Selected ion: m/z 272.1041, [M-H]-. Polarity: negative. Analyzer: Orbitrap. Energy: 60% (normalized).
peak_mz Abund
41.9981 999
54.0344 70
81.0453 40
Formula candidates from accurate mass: C14H15N3O3 (+0.1 ppm), C7H21ClN5O2P (-2.8 ppm), C10H19F3NO2P (+3.0 ppm), C9H18F3N3OS (-3.3 ppm), C11H16FN3O4 (-4.1 ppm); 12 CHNOPSFCl formulas within 5 ppm. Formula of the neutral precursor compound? C14H15N3O3. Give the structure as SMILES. Cn1nccc1C(=O)NCC(C(=O)O)c1ccccc1. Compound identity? 3-[(1-methyl-1H-pyrazol-5-yl)formamido]-2-phenylpropanoic acid.
